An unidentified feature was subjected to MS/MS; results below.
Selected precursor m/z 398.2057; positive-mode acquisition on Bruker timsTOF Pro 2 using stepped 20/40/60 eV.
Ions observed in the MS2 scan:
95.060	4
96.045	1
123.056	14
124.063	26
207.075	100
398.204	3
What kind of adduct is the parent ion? [M+H]+
Identify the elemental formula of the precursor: C20H27F3N3O2+
Molecular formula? C20H26F3N3O2
What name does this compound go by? 4-(benzyloxy)-1-{[1,3-dimethyl-5-(2,2,2-trifluoroethoxy)-1H-pyrazol-4-yl]methyl}piperidine
Inferred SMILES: Cc1nn(C)c(OCC(F)(F)F)c1CN1CCC(OCc2ccccc2)CC1
